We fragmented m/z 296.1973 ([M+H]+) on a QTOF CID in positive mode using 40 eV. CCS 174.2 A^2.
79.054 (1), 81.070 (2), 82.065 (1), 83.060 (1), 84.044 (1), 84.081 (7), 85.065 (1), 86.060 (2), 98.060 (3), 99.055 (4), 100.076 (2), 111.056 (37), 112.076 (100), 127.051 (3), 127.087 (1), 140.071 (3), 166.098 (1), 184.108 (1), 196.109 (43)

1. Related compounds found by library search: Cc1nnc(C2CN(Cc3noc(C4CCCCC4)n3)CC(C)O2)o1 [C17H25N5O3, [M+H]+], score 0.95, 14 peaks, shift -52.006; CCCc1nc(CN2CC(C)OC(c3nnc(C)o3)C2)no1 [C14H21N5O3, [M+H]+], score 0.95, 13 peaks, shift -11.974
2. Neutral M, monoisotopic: 295.1896
3. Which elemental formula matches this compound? C15H25N3O3
4. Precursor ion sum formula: C15H26N3O3+
5. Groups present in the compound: methoxy; tertiary amine; morpholine
6. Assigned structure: COC1(CCN2CC(C)OC(c3nnc(C)o3)C2)CCC1
